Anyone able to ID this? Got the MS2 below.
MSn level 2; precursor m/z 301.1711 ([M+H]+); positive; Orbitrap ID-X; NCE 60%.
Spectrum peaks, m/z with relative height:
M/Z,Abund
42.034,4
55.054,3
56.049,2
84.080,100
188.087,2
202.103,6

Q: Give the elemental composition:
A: C18H21FN2O
Q: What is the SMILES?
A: c1(-n2c(C)cc(C(=O)CN3CCCC3)c2C)ccc(F)cc1
